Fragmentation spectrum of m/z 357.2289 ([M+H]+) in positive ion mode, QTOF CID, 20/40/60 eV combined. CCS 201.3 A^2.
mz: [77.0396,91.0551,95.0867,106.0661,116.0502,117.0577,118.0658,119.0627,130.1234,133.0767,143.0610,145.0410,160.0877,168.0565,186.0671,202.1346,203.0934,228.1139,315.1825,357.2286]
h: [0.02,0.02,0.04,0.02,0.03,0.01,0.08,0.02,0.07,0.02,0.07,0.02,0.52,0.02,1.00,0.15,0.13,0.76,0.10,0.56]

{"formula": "C20H28N4O2", "name": "3-[3-phenyl-1-(propan-2-yl)-1H-pyrazol-5-yl]-1-[(1s,4s)-4-(hydroxymethyl)cyclohexyl]urea", "smiles": "CC(C)n1nc(-c2ccccc2)cc1NC(=O)NC1CCC(CO)CC1"}
